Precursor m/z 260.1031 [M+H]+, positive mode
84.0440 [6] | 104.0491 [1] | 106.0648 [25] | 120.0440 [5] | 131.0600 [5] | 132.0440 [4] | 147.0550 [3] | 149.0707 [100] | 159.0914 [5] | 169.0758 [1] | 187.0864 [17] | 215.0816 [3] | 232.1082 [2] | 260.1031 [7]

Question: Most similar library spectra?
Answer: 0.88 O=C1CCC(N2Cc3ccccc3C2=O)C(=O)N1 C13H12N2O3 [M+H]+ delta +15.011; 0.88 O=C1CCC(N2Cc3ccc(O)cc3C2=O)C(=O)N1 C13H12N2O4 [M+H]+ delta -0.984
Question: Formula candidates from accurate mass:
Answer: C13H13N3O3 (+0.5 ppm), C6H19ClN5O2P (-2.6 ppm), C10H17ClF3NO (+2.9 ppm); 10 CHNOPSFCl formulas within 5 ppm
Question: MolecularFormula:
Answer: C13H13N3O3
Question: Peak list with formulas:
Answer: 187.0864 C11H11N2O+, 159.0914 C10H11N2+, 149.0707 C8H9N2O+, 132.0440 C8H6NO+, 131.0600 C8H7N2+, 120.0440 C7H6NO+, 106.0648 C7H8N+, 84.0440 C4H6NO+
Question: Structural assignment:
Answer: Nc1ccc2c(c1)C(=O)N(C1CCC(=O)NC1=O)C2
Question: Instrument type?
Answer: Orbitrap ID-X
Question: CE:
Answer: merged NCE 20/30/60
